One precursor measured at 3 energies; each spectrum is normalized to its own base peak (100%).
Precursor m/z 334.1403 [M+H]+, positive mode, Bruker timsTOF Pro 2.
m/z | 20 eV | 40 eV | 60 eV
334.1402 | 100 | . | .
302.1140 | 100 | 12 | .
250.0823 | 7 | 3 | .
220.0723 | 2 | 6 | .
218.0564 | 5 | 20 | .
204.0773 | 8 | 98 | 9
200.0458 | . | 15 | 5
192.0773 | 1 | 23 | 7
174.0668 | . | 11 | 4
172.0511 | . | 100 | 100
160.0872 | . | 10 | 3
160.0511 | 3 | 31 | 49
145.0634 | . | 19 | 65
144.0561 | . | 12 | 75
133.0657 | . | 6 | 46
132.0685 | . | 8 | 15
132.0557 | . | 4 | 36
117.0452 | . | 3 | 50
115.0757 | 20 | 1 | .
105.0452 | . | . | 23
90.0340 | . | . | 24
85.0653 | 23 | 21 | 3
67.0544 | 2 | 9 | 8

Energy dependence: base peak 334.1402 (C16H20N3O5+) at low CE -> 172.0511 (C9H6N3O+) at high CE.
FRAGMENTS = 302.1140 C15H16N3O4+, 218.0564 C10H8N3O3+, 204.0773 C10H10N3O2+, 200.0458 C10H6N3O2+, 192.0773 C9H10N3O2+, 174.0668 C9H8N3O+, 172.0511 C9H6N3O+, 160.0872 C9H10N3+
FORMULA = C16H19N3O5
SMILES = COC(=O)c1cnn2ccc(NC(=O)COCC3CCCO3)cc12
NAME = methyl 5-{2-[(oxolan-2-yl)methoxy]acetamido}pyrazolo[1,5-a]pyridine-3-carboxylate
